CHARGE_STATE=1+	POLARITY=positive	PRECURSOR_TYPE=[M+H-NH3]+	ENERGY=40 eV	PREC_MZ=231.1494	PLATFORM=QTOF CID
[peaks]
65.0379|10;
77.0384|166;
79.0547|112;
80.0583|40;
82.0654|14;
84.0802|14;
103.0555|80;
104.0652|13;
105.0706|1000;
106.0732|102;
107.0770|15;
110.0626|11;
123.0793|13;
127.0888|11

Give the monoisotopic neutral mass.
247.1685
What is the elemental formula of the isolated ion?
C14H19N2O+
Fragment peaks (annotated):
105.0706 C8H9+, 103.0555 C8H7+, 79.0547 C6H7+, 77.0384 C6H5+
Suggest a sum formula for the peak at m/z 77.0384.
C6H5+
Proposed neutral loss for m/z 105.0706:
C6H10N2O
Which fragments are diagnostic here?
77.0384 = phenyl
MolecularFormula:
C14H21N3O
rdbe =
6
Groups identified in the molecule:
secondary amine; urea; benzene ring; piperidine
Annotation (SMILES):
Cc1ccccc1CNC1CCN(C(N)=O)CC1
